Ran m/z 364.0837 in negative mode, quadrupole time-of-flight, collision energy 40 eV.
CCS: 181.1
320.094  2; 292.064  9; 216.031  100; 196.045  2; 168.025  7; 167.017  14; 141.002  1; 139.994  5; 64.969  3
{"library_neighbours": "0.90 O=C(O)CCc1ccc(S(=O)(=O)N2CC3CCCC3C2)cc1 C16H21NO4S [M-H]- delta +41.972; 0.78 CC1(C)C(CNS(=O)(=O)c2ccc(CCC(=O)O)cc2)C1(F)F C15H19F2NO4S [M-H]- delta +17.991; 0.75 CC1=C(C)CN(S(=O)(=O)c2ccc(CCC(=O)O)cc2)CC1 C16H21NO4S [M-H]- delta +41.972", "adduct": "[M-H]-", "formula": "C15H18F3NO4S", "precursor_ion": "C15H17F3NO4S-", "smiles": "O=C(O)CCc1ccc(S(=O)(=O)N2CCCC(C(F)(F)F)C2)cc1"}
